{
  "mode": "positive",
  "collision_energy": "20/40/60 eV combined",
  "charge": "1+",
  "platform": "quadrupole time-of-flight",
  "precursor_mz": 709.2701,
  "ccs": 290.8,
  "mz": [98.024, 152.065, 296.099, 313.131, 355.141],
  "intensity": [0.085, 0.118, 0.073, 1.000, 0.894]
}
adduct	[2M+H]+
neutral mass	354.1304
formula	C16H17F3N4O2
smiles	CC(=O)N1CC(NC(=O)c2ccc(C#N)c(C)n2)CCC1C(F)(F)F
name	N-[1-acetyl-6-(trifluoromethyl)piperidin-3-yl]-5-cyano-6-methylpyridine-2-carboxamide
